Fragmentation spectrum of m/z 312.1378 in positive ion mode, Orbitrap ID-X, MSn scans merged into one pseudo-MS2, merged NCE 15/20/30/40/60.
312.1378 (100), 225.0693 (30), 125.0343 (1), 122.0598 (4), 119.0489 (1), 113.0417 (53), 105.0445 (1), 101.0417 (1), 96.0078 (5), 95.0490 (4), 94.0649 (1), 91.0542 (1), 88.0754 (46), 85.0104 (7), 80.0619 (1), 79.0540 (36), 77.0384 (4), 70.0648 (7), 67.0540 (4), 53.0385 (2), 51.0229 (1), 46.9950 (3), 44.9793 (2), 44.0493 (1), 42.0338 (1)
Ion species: [M+H]+
Formula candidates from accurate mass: C14H21N3O3S (+0.5 ppm), C15H14FN7 (+3.4 ppm), C11H19F6NO2 (-4.7 ppm); 17 CHNOPSFCl formulas within 5 ppm
Top-ranked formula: C14H21N3O3S
What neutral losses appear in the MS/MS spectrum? C4H9NO (morpholine) to 225.0693
Molecular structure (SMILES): O=C(NCC1(N2CCOCC2)CCSCC1)c1ccno1
